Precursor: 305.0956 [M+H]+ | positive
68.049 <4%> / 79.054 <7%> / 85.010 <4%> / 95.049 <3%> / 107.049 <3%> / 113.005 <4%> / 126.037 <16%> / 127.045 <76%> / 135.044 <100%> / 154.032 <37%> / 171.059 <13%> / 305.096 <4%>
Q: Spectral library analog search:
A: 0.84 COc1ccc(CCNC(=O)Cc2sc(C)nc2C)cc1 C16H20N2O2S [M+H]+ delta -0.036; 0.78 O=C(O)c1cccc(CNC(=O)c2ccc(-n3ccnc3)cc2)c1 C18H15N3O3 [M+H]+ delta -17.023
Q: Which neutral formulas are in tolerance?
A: C15H16N2O3S (+0.5 ppm), C18H12F4 (+2.7 ppm), C12H14F2N2O5 (+4.1 ppm); 31 CHNOPSFCl formulas within 5 ppm
Q: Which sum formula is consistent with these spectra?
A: C15H16N2O3S
Q: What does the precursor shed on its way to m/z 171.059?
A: C8H6O2
Q: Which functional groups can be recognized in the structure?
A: amide; benzene ring; thiazole
Q: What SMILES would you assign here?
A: Cc1nc(C)c(CC(=O)NCc2ccc3c(c2)OCO3)s1
Q: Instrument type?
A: Orbitrap ID-X
Q: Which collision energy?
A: NCE 60
